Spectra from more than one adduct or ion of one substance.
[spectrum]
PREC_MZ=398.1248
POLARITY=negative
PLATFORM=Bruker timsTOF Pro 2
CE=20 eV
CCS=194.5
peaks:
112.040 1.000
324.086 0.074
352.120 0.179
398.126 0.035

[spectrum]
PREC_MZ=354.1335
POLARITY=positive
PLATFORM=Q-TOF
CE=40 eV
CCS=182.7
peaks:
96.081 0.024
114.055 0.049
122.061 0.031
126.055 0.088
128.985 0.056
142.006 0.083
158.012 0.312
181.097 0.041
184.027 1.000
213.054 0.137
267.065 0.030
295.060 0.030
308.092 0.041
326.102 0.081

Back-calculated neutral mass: 353.1266 from 398.1248 as [M+HCOO]-; 353.1262 from 354.1335 as [M+H]+.
What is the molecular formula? C15H20ClN5O3. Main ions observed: from the [M+HCOO]- precursor, 352.120 C15H19ClN5O3-, 324.086 C13H15ClN5O3-, 112.040 C5H6NO2-. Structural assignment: CCOc1nc(N2CC(N3CC(C(=O)NC)CC3=O)C2)ncc1Cl.
